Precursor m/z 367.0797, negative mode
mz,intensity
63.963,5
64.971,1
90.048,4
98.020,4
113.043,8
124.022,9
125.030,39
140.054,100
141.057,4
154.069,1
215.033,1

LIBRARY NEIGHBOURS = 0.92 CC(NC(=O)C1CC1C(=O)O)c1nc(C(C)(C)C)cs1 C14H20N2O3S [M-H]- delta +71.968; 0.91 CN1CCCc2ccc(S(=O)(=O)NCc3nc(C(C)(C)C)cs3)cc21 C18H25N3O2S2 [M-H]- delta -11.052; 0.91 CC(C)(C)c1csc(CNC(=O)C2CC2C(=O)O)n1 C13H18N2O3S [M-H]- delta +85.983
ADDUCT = [M-H]-
FORMULA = C16H20N2O4S2
PRECURSOR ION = C16H19N2O4S2-
SMILES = c1(CNS(=O)(=O)Cc2ccc(C(=O)O)cc2)nc(C(C)(C)C)cs1
INSTRUMENT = Bruker timsTOF Pro 2
COLLISION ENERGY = 60 eV
CCS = 181.7
